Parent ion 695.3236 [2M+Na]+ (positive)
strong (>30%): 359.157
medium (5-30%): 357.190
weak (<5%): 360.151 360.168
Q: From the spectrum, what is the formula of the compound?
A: C17H24N2O5
Q: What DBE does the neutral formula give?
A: 7
Q: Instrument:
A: Bruker timsTOF Pro 2
Q: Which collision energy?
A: 20/40/60 eV combined
